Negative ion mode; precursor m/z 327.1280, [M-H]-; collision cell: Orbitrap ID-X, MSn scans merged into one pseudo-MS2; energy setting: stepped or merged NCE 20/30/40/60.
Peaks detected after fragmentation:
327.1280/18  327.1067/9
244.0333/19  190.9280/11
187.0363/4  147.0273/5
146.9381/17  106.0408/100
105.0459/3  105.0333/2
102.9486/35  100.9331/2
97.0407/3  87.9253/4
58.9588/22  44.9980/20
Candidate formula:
C17H20N4OS
Structure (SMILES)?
O=C(NCCn1ccn2nccc12)C1(c2cccs2)CCCC1
